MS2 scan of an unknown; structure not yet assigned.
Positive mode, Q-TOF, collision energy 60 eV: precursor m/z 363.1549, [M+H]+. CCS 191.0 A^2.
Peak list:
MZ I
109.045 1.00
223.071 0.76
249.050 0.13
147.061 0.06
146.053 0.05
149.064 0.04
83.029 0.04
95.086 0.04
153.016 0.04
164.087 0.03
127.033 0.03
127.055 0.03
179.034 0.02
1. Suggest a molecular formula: C19H23FN2O2S
2. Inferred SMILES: Cc1nc(NC(=O)C2CC(C)OC(C)C2)sc1Cc1ccc(F)cc1
